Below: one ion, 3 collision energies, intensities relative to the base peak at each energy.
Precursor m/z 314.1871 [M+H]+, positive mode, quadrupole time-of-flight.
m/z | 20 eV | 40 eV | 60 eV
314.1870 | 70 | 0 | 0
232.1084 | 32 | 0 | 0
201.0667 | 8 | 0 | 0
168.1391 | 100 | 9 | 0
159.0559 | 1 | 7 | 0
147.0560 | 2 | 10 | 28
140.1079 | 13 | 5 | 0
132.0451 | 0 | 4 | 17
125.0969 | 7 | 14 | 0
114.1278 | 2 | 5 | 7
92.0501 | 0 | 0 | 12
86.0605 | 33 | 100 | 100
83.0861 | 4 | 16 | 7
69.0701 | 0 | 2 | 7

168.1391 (C10H18NO+) dominates at low energy and 86.0605 (C4H8NO+) at high energy.
{"fragments": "232.1084 C12H14N3O2+; 168.1391 C10H18NO+; 147.0560 C8H7N2O+; 140.1079 C8H14NO+; 125.0969 C8H13O+; 92.0501 C6H6N+; 86.0605 C4H8NO+; 83.0861 C6H11+", "formula": "C18H23N3O2", "name": "N-methyl-N-[1-(1-methylcyclopropyl)ethyl]-3-(4-oxo-1,4-dihydrocinnolin-1-yl)propanamide", "smiles": "C(CC(=O)N(C)C(C)C1(C)CC1)n1ncc(=O)c2ccccc21"}
